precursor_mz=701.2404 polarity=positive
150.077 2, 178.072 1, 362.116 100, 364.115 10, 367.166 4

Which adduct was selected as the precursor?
[2M+Na]+
Based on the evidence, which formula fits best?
C15H21N3O4S
Parent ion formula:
C30H42N6NaO8S2+
Which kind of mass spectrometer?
Bruker timsTOF Pro 2
Which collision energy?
60 eV
Collision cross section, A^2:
251.0
